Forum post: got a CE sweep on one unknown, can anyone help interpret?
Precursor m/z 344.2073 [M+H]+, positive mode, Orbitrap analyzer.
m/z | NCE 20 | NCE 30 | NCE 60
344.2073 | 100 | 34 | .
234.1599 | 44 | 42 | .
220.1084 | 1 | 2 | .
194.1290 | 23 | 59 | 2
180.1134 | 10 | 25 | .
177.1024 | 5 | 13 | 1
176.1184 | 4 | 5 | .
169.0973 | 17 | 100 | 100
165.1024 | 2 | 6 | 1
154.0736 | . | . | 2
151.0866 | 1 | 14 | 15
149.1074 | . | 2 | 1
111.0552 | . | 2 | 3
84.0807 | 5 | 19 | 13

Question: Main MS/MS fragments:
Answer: 234.1599 C13H20N3O+; 194.1290 C10H16N3O+; 180.1134 C9H14N3O+; 177.1024 C10H13N2O+; 151.0866 C8H11N2O+; 84.0807 C5H10N+
Question: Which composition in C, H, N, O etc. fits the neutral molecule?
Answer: C18H25N5O2
Question: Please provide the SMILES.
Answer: Cc1ccc(OCC2CCN(C(=O)c3cc(C(C)(C)C)[nH]n3)C2)nn1
